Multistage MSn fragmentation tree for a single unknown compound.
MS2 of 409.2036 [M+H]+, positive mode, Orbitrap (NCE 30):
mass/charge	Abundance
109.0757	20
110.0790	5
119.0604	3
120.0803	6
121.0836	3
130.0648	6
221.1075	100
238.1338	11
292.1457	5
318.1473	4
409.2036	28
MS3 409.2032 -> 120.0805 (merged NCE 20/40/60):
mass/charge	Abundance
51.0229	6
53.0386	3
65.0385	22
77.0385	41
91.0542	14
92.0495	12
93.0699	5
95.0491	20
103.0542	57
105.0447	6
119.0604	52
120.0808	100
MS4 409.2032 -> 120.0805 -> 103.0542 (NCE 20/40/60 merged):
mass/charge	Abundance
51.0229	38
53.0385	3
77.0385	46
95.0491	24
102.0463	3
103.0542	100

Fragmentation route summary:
C26H25N4O+ -(C18H15N3O)-> C8H10N+ -(H3N)-> C8H7+
{"formula": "C26H24N4O", "smiles": "O=C(CCn1ccc2ccccc21)NC(Cc1ccccc1)c1nc2ccccc2[nH]1"}
